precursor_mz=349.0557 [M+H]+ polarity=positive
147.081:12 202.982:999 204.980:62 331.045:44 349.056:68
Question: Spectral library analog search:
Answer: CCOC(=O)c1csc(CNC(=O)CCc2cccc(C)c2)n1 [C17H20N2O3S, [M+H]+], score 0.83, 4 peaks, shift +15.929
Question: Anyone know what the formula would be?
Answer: C16H17BrN2O2
Question: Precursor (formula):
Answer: C16H18BrN2O2+
Question: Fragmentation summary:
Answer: 331.045 C16H16BrN2O+; 202.982 C6H8BrN2O+
Question: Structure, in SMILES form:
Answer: Cn1cc(Br)c(=O)c(NC(=O)CCCc2ccccc2)c1
Question: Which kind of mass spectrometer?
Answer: Bruker timsTOF Pro 2
Question: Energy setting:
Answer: 20 eV
Question: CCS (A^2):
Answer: 167.3
